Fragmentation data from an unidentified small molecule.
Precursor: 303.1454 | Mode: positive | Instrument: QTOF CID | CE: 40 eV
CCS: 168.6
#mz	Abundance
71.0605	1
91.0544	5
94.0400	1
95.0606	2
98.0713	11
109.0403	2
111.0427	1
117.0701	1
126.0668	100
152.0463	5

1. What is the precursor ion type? [M+H]+
2. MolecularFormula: C15H18N4O3
3. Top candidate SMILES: Cn1ccnc(NC(=O)NC(CO)Cc2ccccc2)c1=O
